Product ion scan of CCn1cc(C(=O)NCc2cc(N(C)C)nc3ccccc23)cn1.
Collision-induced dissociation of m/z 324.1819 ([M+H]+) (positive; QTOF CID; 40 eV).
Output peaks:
95.024 36 C4H3N2O+
115.054 5
123.056 100 C6H7N2O+
129.070 7
130.066 10 C9H8N+
142.066 18 C10H8N+
144.081 12 C10H10N+
156.081 27 C11H10N+
170.084 25 C11H10N2+
173.108 23 C11H13N2+
185.108 59 C12H13N2+
200.119 26 C12H14N3+
201.127 85
296.151 11 C16H18N5O+
324.183 39 C18H22N5O+
